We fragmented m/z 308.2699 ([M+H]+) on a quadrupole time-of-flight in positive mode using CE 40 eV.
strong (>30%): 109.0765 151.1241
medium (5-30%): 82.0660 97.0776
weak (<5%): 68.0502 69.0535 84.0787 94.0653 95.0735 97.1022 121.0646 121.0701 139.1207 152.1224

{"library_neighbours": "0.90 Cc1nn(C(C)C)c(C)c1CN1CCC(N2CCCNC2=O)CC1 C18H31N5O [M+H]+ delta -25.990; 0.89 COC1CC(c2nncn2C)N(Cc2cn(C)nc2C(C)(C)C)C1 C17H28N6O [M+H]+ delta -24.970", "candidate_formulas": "C18H33N3O (+0.8 ppm), C15H34FN3O2 (-2.9 ppm), C11H30FN9 (+5.9 ppm)", "formula": "C18H33N3O", "fragments": "151.1241 C9H15N2+; 109.0765 C6H9N2+; 97.0776 C5H9N2+; 94.0653 C6H8N+; 82.0660 C5H8N+", "smiles": "CCCn1nc(C)c(CNCC2CCOC2C(C)(C)C)c1C"}
